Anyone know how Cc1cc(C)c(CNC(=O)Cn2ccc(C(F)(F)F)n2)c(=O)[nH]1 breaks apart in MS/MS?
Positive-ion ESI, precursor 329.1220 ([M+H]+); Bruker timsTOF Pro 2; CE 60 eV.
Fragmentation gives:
77.039:6 79.054:8 80.049:11 81.070:6 91.054:11 92.050:13 93.057:67 106.066:12 107.073:16 108.081:96 124.076:5 136.076:100
CCS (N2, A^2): 169.9
